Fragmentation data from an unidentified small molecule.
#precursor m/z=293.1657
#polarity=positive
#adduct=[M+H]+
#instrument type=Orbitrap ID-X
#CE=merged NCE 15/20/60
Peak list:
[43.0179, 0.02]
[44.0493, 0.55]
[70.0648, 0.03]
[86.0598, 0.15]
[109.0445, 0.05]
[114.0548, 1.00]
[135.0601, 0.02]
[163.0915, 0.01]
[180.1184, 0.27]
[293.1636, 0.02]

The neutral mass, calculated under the [M+H]+ assumption, is 293.1657 - 1.0073 = 292.1584 Da.
9 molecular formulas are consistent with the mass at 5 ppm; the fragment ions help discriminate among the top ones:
C16H21FN2O2 -1.0 ppm, 100%
C9H18F2N8O +4.3 ppm, 52%
C13H22F2N2O3 -4.9 ppm, 83%
Fragment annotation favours C16H21FN2O2, with a -1.0 ppm error and RDBE of 7.
So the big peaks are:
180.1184 C11H15FN+, loss of C5H7NO2
114.0548 C5H8NO2+, loss of C11H14FN
109.0445 C7H6F+, loss of C9H16N2O2; fluorobenzyl
86.0598 C4H8NO+, loss of C12H14FNO
44.0493 C2H6N+, loss of C14H16FNO2
Suggested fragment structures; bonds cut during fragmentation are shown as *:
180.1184 *N1CCCC1Cc1cccc(F)c1
114.0548 *C(=O)CN(C)C(C)=O
109.0445 *Cc1cccc(F)c1
86.0598 *CN(C)C(C)=O
Answer: C16H21FN2O2, O=C(C)N(C)CC(=O)N1CCCC1Cc1cccc(F)c1
